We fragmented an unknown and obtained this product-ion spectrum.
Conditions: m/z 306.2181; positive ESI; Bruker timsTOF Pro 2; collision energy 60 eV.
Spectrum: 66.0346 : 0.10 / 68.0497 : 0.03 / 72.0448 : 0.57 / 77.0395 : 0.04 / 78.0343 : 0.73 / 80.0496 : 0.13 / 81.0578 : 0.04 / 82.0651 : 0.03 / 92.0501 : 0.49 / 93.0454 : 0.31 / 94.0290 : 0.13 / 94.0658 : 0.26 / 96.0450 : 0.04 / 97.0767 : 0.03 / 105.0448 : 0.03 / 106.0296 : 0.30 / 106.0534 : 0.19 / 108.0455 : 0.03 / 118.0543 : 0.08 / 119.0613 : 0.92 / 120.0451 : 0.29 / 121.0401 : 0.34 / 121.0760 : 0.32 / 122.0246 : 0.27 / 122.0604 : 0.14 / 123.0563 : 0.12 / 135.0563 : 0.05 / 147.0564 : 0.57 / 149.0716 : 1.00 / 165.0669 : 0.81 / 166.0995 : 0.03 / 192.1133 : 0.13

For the [M+H]+ case the neutral comes to 306.2181 - 1.0073 = 305.2108 Da.
Filtering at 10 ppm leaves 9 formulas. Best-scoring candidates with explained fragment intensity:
C10H27N9S -0.6 ppm, 24%
C17H27N3O2 +1.6 ppm, 100%
C15H32NO3P -3.8 ppm, 25%
C12H28ClN7 +4.4 ppm, 38%
C10H24FN9O +6.7 ppm, 29%
Selected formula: C17H27N3O2 (error +1.6 ppm, RDBE 6).
Sub-formulas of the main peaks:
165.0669 C8H9N2O2+, loss of C9H19N
149.0716 C8H9N2O+, loss of C9H19NO
147.0564 C8H7N2O+, loss of C9H21NO
121.0760 C7H9N2+, loss of C10H19NO2
121.0401 C6H5N2O+, loss of C11H23NO
119.0613 C7H7N2+, loss of C10H21NO2
92.0501 C6H6N+, loss of C11H22N2O2
78.0343 C5H4N+, loss of C12H24N2O2
72.0448 C3H6NO+, loss of C14H22N2O
Substructure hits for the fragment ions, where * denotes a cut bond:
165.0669 *OCCNc1ccc(C(*)=O)cn1
149.0716 *c1ccc(C(=O)N(C)C)cn1
147.0564 *c1ccc(C(=O)N(C)C)cn1
121.0760 *CCNc1ccc(*)cn1
The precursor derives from N,N-dimethyl-6-({2-[(2-methylcyclohexyl)oxy]ethyl}amino)pyridine-3-carboxamide (C17H27N3O2), SMILES c1cc(NCCOC2CCCCC2C)ncc1C(=O)N(C)C.
